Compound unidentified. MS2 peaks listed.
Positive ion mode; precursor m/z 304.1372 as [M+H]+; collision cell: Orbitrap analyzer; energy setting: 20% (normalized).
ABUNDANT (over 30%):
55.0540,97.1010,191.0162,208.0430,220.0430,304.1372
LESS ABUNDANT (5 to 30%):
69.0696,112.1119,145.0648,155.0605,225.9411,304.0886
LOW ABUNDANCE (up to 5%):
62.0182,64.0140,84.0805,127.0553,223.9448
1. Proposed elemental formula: C17H21NO2S
2. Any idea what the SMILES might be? CCC1CCCCN1S(=O)(=O)c1ccc2ccccc2c1
